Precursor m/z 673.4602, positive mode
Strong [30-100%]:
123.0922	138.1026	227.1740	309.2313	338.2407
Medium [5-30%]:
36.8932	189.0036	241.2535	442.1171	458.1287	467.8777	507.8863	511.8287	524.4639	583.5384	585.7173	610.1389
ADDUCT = [2M+H]+
FORMULA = C16H28N6O2
NAME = 2-{4-[(piperazin-1-yl)methyl]-1H-1,2,3-triazol-1-yl}-1-(2,2,6-trimethylmorpholin-4-yl)ethan-1-one
SMILES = CC1CN(C(=O)Cn2cc(CN3CCNCC3)nn2)CC(C)(C)O1
INSTRUMENT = Bruker timsTOF Pro 2
COLLISION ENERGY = 60 eV
CCS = 258.4
